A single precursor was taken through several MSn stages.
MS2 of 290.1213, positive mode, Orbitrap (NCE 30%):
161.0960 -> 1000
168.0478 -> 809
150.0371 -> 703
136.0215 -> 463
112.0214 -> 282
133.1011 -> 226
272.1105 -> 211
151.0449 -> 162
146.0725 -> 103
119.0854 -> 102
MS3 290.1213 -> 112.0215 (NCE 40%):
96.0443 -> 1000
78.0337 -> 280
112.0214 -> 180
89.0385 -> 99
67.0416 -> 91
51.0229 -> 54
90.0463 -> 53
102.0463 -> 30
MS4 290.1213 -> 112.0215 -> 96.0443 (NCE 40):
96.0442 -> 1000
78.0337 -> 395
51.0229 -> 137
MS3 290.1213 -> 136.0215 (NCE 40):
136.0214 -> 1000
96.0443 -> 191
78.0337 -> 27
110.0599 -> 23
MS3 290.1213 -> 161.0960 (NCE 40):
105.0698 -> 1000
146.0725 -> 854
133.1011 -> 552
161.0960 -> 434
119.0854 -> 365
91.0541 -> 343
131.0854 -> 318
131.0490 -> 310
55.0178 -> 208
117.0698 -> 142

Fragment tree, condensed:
C16H20NO2S+ -(C11H14O2)-> C5H6NS+
C16H20NO2S+ -(C9H14O2)-> C7H6NS+
C16H20NO2S+ -(C5H7NOS)-> C11H13O+
1. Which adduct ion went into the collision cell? [M+H]+
2. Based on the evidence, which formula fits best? C16H19NO2S
3. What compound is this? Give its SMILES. S(CC(O)COc1c(C)cccc1C)c1ccccn1
